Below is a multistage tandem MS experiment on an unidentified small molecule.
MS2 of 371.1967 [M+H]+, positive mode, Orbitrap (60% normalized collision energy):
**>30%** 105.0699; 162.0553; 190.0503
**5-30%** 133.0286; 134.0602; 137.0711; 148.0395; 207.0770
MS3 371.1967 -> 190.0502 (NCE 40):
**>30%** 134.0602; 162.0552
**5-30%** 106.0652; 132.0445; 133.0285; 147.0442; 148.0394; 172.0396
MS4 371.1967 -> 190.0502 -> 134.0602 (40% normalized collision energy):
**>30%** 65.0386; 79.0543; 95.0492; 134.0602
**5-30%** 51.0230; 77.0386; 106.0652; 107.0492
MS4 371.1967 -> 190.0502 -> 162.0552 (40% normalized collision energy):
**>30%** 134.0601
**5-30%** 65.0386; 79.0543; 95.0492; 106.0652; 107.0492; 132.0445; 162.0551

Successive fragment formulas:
C21H27N2O4+ -(C11H19NO)-> C10H8NO3+ -(C2O2)-> C8H8NO+
C21H27N2O4+ -(C11H19NO)-> C10H8NO3+ -(CO)-> C9H8NO2+
formula: C21H26N2O4
smiles: Cc1ccccc1CC(C)(C)NCC(O)c1ccc(O)c2c1OCC(=O)N2
